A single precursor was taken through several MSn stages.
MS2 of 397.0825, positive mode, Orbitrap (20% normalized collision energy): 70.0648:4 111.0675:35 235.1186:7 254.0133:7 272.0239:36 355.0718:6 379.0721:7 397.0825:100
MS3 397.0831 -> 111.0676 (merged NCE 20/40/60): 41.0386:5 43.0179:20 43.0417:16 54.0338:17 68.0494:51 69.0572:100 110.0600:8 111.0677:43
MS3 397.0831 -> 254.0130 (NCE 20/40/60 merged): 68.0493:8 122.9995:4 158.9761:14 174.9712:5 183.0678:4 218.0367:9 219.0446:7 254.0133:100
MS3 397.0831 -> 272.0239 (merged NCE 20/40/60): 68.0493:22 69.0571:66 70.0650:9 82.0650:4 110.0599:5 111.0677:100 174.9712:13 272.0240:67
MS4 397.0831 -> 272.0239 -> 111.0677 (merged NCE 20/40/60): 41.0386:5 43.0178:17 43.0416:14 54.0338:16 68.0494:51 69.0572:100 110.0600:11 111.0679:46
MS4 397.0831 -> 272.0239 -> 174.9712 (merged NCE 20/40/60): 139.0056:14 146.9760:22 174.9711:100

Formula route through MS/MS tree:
C17H19Cl2N4O3+ -(C11H10Cl2N3O2)-> C6H9NO+
C17H19Cl2N4O3+ -(C5H9N3O2)-> C12H10Cl2NO+
C17H19Cl2N4O3+ -(C5H7N3O)-> C12H12Cl2NO2+ -(C6H3Cl2O)-> C6H9NO+
C17H19Cl2N4O3+ -(C5H7N3O)-> C12H12Cl2NO2+ -(C5H7NO)-> C7H5Cl2O+
What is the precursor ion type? [M+H]+
Molecular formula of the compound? C17H18Cl2N4O3
Inferred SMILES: CC(=O)Nc1cnn(C2CCN(C(=O)COc3ccc(Cl)cc3Cl)C2)c1
